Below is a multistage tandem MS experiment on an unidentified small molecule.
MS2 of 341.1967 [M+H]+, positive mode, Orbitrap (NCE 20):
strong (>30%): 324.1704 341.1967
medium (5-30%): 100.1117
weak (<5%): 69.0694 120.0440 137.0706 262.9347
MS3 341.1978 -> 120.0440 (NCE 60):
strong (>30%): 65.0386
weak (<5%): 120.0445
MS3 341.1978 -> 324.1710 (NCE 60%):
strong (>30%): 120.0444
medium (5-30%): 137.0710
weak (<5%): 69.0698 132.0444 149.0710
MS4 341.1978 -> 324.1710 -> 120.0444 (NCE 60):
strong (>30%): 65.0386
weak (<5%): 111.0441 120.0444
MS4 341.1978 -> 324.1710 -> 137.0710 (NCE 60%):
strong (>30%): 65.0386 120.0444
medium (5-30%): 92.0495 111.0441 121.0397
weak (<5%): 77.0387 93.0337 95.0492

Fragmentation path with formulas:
C19H25N4O2+ -(C12H19N3O)-> C7H6NO+
C19H25N4O2+ -(H3N)-> C19H22N3O2+ -(C12H16N2O)-> C7H6NO+
C19H25N4O2+ -(H3N)-> C19H22N3O2+ -(C12H13NO)-> C7H9N2O+
Question: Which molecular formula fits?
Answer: C19H24N4O2
Question: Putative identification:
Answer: pentamidine
Question: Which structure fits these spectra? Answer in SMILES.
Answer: N=C(N)c1ccc(OCCCCCOc2ccc(C(=N)N)cc2)cc1
